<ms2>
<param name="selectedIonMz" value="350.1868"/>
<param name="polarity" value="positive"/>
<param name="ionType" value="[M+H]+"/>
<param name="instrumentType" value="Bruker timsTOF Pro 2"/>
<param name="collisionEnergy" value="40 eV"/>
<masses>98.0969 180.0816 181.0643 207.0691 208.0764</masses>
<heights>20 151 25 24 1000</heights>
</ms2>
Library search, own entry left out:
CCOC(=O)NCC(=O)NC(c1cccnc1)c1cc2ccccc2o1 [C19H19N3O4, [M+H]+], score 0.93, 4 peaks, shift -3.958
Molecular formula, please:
C21H23N3O2
For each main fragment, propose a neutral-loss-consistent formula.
208.0764 C14H10NO+; 180.0816 C13H10N+
Can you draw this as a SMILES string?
CCN(CC(=O)NC(c1cccnc1)c1cc2ccccc2o1)C1CC1
Which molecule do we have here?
N-[(1-benzofuran-2-yl)(pyridin-3-yl)methyl]-2-[cyclopropyl(ethyl)amino]acetamide
